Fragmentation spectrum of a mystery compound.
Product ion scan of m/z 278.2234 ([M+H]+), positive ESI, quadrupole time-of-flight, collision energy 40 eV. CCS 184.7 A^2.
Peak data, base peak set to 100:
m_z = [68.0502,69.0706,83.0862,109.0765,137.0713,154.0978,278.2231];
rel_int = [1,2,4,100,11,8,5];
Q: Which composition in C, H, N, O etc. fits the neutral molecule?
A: C16H27N3O
Q: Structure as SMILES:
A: CCCC1CCC(NC(=O)Cc2c(C)n[nH]c2C)CC1
